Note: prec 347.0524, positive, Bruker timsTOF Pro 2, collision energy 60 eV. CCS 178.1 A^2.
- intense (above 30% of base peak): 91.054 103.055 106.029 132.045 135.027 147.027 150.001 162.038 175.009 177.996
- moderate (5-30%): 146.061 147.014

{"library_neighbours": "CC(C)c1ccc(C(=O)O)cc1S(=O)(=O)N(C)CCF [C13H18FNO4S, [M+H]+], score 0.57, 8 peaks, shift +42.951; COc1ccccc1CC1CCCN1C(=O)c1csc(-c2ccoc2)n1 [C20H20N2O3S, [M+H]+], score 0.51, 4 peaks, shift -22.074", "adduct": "[M+H]+", "formula": "C16H14N2O3S2", "fragments": "177.996 C8H4NO2S+, 150.001 C7H4NOS+, 135.027 C8H7S+, 132.045 C8H6NO+, 91.054 C7H7+", "diagnostic_ions": "91.054 = benzyl/tropylium", "smiles": "CS(=O)Cc1cccc(NC(=O)c2csc(-c3ccoc3)n2)c1"}
